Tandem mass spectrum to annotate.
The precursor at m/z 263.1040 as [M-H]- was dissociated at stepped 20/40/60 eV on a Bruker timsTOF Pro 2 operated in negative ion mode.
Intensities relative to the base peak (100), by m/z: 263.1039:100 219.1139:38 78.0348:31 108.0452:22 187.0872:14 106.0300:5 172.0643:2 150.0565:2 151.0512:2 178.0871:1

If [M-H]- is correct, the neutral compound is 263.1040 + 1.0073 = 264.1113 Da.
Neutral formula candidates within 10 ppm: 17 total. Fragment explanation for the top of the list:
C13H16N2O4 +1.0 ppm, 100%
C10H17FN2O5 -3.3 ppm, 90%
C8H17ClN6O2 +4.3 ppm, 93%
C7H17N6O3P +4.9 ppm, 100%
C11H13FN6O -8.4 ppm, 67%
Tied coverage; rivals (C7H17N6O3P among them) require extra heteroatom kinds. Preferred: C13H16N2O4, +1.0 ppm, RDBE 7.
Can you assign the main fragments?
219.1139 C12H15N2O2-, loss of carbon dioxide (CO2)
187.0872 C11H11N2O-, loss of C2H4O3
108.0452 C6H6NO-, loss of C7H9NO3
106.0300 C6H4NO-, loss of C7H11NO3
78.0348 C5H4N-, loss of C8H11NO4
Putative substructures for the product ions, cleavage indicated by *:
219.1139 *C(C)(NC(=O)c1cccnc1OC)C1CC1
187.0872 *c1ncccc1C(=O)NC(*)(C)C1CC1
108.0452 *c1cccnc1OC
106.0300 *c1cccnc1OC
Formula C13H16N2O4 - structure CC(NC(=O)c1cccnc1OC)(C(=O)O)C1CC1.
